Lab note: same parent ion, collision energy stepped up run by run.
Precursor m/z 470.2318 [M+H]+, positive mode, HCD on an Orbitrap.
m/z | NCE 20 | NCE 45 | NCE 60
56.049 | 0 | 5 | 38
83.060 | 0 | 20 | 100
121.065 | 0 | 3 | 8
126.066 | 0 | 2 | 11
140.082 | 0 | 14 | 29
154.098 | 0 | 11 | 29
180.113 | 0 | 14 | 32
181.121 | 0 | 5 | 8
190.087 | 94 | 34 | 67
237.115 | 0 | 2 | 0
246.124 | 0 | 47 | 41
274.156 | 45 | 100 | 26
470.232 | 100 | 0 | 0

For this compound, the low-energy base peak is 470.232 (C25H33ClN5O2+) and the high-energy base peak is 83.060 (C4H7N2+).
Question: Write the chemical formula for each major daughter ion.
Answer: 246.124 C13H16N3O2+, 180.113 C9H14N3O+, 154.098 C7H12N3O+, 140.082 C6H10N3O+, 126.066 C5H8N3O+, 83.060 C4H7N2+, 56.049 C3H6N+
Question: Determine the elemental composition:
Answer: C25H32ClN5O2
Question: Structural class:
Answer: Diazinanes / Piperazines
Question: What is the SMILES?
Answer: CCc1nn(CCCN2CCN(c3cccc(Cl)c3)CC2)c(=O)n1CCOc1ccccc1
Question: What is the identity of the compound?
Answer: nefazodone
